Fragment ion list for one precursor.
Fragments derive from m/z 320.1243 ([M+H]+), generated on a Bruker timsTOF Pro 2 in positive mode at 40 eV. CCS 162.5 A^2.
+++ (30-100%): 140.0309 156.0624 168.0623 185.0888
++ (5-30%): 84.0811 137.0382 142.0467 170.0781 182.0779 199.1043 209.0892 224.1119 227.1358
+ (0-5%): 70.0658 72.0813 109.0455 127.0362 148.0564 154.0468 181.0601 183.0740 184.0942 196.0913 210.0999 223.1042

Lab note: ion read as [M+H]+, so M = 320.1243 - 1.0073 = 319.1170 Da.
Accurate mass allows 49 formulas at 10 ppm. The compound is C13H19F2N3O2S (+1.3 ppm, 5 rings plus double bonds).
Interpretation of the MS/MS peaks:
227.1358 C12H17F2N2+, loss of CH3NO2S
209.0892 C11H11F2N2+, loss of C2H9NO2S
185.0888 C9H11F2N2+, loss of C4H9NO2S
170.0781 C9H10F2N+, loss of C4H10N2O2S
168.0623 C9H8F2N+, loss of C4H12N2O2S
156.0624 C8H8F2N+, loss of C5H12N2O2S
142.0467 C7H6F2N+, loss of C6H14N2O2S
140.0309 C7H4F2N+, loss of C6H16N2O2S
137.0382 C3H9N2O2S+, loss of C10H11F2N
Possible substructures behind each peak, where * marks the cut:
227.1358 *N1CCN(c2ccc(F)cc2F)CCC1C
209.0892 *C1CCN(c2ccc(F)cc2F)CCN1*
Identified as O=S(=O)(NC)N1CCN(c2ccc(F)cc2F)CCC1C (molecular formula C13H19F2N3O2S).
